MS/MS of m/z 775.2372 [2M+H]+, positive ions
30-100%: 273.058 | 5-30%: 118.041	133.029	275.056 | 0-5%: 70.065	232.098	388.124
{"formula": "C20H21NO5S", "precursor_ion": "C40H43N2O10S2+", "smiles": "Cc1ccc(S(=O)(=O)Cc2ccc(C(=O)N3CCCC3C(=O)O)cc2)cc1", "instrument": "Bruker timsTOF Pro 2", "collision_energy": "60 eV", "ccs": "282.0"}
